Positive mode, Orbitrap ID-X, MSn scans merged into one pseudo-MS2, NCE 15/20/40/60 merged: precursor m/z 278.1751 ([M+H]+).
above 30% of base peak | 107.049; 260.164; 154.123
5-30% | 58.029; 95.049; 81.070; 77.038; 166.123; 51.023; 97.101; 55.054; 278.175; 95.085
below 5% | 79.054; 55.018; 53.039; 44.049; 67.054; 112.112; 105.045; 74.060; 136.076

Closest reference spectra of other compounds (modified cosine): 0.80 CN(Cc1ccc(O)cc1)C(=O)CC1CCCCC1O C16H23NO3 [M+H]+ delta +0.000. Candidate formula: C16H23NO3. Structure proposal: CN(Cc1ccc(O)cc1)C(=O)CC1(O)CCCCC1.
